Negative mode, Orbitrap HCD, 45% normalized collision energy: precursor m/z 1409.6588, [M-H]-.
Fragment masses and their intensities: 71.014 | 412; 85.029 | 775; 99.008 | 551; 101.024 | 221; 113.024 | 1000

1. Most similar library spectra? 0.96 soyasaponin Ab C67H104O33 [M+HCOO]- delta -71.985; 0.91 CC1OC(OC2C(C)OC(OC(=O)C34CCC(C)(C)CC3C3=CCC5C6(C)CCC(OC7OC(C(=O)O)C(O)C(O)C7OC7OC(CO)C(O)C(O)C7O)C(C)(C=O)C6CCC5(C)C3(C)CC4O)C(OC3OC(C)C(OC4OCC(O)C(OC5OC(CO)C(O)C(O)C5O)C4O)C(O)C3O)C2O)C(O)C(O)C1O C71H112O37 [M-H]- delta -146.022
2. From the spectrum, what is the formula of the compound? C66H106O32
3. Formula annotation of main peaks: 113.024 C5H5O3-, 101.024 C4H5O3-, 99.008 C4H3O3-, 85.029 C4H5O2-, 71.014 C3H3O2-
4. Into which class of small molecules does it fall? Prenol lipids / Terpene glycosides
5. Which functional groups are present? carboxylic acid; ester; alcohol; glycoside
6. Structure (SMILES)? CC1OC(OC2C(C)OC(OC3C(OC(=O)C45CCC(C)(C)CC4C4=CCC6C7(C)CCC(OC8OC(C(=O)O)C(O)C(O)C8OC8OC(CO)C(O)C(OC9OC(C)C(O)C(O)C9O)C8O)C(C)(CO)C7CCC6(C)C4(C)CC5)OC(CO)C(O)C3O)C(O)C2O)C(O)C(O)C1O
